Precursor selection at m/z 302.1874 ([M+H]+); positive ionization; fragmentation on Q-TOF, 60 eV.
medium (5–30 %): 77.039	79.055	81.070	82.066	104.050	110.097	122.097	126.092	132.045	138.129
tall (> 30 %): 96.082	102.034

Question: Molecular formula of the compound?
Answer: C17H23N3O2
Question: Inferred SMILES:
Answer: N#Cc1cccc(OCCCN2CCCC(CC(N)=O)C2)c1
